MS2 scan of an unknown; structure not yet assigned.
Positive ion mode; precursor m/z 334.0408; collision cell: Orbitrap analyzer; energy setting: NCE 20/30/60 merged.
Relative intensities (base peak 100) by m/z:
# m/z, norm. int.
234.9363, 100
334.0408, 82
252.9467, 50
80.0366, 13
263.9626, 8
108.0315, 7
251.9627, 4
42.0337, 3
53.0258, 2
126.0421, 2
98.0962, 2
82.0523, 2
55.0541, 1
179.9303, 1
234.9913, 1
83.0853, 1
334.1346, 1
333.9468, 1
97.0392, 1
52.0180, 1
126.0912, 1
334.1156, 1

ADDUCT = [M+H]+
FORMULA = C11H16IN3O
SMILES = c1(I)cn(C)nc1C(=O)N1CCCCC1C
